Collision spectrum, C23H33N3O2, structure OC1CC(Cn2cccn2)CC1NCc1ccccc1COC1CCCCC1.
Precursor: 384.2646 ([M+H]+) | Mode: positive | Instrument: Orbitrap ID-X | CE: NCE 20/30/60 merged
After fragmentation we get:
384.2642 100 = C23H34N3O2+,
105.0697 84 = C8H9+,
216.1384 62 = C14H18NO+,
93.0698 52 = C7H9+,
284.1759 41 = C17H22N3O+,
79.0541 28 = C6H7+,
69.0446 27 = C3H5N2+,
121.0647 24 = C8H9O+,
165.1022 20 = C9H13N2O+,
198.1277 18 = C14H16N+,
91.0541 15 = C7H7+,
147.0915 13 = C9H11N2+,
120.0807 10 = C8H10N+,
266.1652 10 = C17H20N3+,
97.0647 9 = C6H9O+,
95.0490 8 = C6H7O+
